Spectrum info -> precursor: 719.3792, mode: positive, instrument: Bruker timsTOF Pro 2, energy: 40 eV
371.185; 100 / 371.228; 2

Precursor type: [2M+Na]+. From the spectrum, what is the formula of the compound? C21H24N4O.
